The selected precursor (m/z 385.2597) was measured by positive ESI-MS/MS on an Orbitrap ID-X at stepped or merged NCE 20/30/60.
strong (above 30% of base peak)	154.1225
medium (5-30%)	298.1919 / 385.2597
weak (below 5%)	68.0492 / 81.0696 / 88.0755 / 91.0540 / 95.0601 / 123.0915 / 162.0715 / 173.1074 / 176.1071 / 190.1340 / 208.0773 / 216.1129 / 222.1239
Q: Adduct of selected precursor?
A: [M+H]+
Q: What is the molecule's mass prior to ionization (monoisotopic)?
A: 384.2525
Q: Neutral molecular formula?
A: C22H32N4O2
Q: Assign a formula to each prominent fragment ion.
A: 298.1919 C18H24N3O+, 173.1074 C11H13N2+, 154.1225 C9H16NO+, 91.0540 C7H7+, 68.0492 C4H6N+
Q: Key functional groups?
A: amide; tertiary amine; morpholine; pyrrolidine; pyrazole
Q: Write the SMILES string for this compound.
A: Cn1nccc1C1=CC2CCC(C1)N2C(=O)CC1(N2CCOCC2)CCCC1
